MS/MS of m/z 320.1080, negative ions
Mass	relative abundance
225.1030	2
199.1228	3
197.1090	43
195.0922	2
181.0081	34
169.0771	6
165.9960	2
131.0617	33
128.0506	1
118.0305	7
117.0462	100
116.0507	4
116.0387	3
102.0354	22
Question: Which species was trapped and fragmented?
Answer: [M-H]-
Question: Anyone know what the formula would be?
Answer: C15H19N3O3S
Question: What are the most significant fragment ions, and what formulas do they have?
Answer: 181.0081 C7H5N2O2S-, 102.0354 C7H4N-
Question: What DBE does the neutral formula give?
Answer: 8
Question: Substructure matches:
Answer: amide, nitrile, sulfonamide, benzene ring
Question: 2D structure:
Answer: CNC(=O)C1(NS(=O)(=O)c2ccc(C#N)cc2)CCCCC1
Question: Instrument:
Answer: Bruker timsTOF Pro 2
Question: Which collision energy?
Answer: 40 eV
Question: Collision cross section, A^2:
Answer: 173.2
